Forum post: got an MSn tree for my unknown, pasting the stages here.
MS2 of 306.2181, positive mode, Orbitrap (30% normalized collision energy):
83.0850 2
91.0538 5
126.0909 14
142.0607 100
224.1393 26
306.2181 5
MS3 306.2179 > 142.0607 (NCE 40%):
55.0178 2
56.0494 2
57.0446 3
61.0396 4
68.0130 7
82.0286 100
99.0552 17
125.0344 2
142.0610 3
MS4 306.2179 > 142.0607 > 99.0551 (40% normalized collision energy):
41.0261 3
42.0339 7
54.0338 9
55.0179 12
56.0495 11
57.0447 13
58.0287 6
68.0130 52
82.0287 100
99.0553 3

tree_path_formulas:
C17H28N3O2+ -(C12H20)-> C5H8N3O2+ -(CHNO)-> C4H7N2O+
1. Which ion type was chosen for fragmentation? [M+H]+
2. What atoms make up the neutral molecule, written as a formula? C17H27N3O2
3. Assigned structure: N(C)c1cc(=O)n(C2CCCCC2)c(=O)n1C1CCCCC1
4. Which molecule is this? 1,3-dicyclohexyl-6-(methylamino)-2,4(1H,3H)-pyrimidinedione
